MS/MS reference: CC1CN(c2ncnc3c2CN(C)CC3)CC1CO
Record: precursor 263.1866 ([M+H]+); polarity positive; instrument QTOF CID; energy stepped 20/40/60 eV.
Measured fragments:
- Mid-size peaks (5–30 %): 174.103 82.066 163.123 147.090 131.073 80.050
- Big peaks (> 30 %): 220.145 263.187 190.134
Ion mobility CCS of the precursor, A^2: 164.4
